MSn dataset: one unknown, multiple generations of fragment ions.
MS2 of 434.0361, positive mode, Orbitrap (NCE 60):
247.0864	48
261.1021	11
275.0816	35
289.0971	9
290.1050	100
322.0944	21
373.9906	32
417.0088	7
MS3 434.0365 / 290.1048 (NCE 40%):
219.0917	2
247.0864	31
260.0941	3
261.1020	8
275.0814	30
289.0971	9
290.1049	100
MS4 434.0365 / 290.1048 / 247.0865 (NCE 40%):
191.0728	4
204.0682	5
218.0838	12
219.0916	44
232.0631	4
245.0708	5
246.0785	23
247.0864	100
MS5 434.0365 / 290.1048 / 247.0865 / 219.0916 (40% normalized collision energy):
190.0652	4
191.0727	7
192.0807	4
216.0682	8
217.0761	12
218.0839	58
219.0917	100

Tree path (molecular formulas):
C18H17IN3O2+, minus H3IN gives C18H14N2O2+, minus C2H3O gives C16H11N2O+, minus CO gives C15H11N2+
1. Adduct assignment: [M+H]+
2. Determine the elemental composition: C18H16IN3O2
3. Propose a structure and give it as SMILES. COc1cccc(Nc2c(C(N)=O)cnc3c(C)cc(I)cc23)c1
